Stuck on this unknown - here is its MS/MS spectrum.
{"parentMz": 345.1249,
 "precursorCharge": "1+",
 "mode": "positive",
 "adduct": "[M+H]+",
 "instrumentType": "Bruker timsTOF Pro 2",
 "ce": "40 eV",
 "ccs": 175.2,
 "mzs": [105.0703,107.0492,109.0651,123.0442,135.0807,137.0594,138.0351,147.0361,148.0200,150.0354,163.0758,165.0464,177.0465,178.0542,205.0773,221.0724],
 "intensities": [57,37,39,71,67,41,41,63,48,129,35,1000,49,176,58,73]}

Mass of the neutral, [M+H]+ basis: 345.1249 - 1.0073 = 344.1176 Da
With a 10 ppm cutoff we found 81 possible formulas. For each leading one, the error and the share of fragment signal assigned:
C11H17FN8O2S -0.9 ppm, 100%
C18H17FN2O4 +1.1 ppm, 100%
C15H18F2N2O5 -2.2 ppm, 100%
Product-ion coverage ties C18H17FN2O4 with C15H18F2N2O5; formula assigned as C18H17FN2O4 (+1.1 ppm, RDBE 11).
Which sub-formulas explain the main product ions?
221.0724 C11H10FN2O2+, loss of C7H8O2
178.0542 C9H7FN2O+, loss of C9H11O3
165.0464 C8H6FN2O+, loss of C10H12O3
135.0807 C9H11O+, loss of C9H7FN2O3
123.0442 C7H7O2+, loss of C11H11FN2O2
In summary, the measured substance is c1cc(OC)ccc1OCC(O)Cn1cnc2cc(F)ccc2c1=O, of composition C18H17FN2O4.
